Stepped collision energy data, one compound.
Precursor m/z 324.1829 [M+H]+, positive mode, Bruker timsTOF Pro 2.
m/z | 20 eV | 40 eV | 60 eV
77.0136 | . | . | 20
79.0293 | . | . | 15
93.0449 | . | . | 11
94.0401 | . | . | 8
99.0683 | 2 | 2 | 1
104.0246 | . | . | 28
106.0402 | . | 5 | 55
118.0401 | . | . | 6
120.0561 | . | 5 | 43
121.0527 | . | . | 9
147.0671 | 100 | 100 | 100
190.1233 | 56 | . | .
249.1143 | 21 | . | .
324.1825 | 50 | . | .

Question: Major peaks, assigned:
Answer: 249.1143 C15H13N4+; 190.1233 C12H16NO+; 147.0671 C7H7N4+; 120.0561 C6H6N3+; 106.0402 C5H4N3+; 104.0246 C5H2N3+; 93.0449 C5H5N2+; 79.0293 C4H3N2+
Question: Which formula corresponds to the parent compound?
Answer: C18H21N5O
Question: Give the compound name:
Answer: 5-[methyl({[(2S,3S)-4-methyl-3-phenylmorpholin-2-yl]methyl})amino]pyrazine-2-carbonitrile
Question: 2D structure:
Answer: CN(CC1OCCN(C)C1c1ccccc1)c1cnc(C#N)cn1
